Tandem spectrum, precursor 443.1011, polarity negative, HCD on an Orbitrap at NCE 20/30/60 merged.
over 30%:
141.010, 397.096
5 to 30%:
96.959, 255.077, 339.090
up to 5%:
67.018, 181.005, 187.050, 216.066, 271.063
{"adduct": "[M+HCOO]-", "candidate_formulas": "C15H11F5N8 (+0.5 ppm), C21H19ClN2O4 (-1.1 ppm), C22H14F4N2O (-3.3 ppm), C9H22ClF2N6O5P (-4.2 ppm), C10H22Cl2F2N6O4 (-4.7 ppm); 94 CHNOPSFCl formulas within 5 ppm", "formula": "C21H19ClN2O4", "fragments": "397.096 C21H18ClN2O4-, 339.090 C19H16ClN2O2-, 255.077 C14H11N2O3-, 67.018 C4H3O-", "groups": "amide, benzene ring, furan, aryl chloride", "smiles": "c1coc(C(=O)Nc2ccc(C)c(NC(=O)COc3ccc(Cl)cc3C)c2)c1"}
